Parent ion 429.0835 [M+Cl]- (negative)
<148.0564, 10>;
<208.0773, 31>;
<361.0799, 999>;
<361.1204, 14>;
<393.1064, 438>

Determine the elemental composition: C19H17F3N2O4
Calculate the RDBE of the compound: 11
Inferred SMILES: COC(=O)N1CCc2ccc(F)cc2C1C(=O)Nc1cccc(OC(F)F)c1
Instrument: Orbitrap ID-X
Energy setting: 20% (normalized)
